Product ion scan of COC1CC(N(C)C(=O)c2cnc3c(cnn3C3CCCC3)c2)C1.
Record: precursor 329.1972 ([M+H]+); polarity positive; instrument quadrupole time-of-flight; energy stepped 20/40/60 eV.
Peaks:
ABUNDANT (> 30 %)	118.0403 [C6H4N3+]; 146.0354 [C7H4N3O+]; 214.0982 [C12H12N3O+]
LESS ABUNDANT (5–30 %)	148.0503 [C7H6N3O+]; 329.1977 [C18H25N4O2+]
LOW ABUNDANCE (≤ 5 %)	91.0294; 261.1345 [C13H17N4O2+]
Ion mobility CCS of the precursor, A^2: 187.1
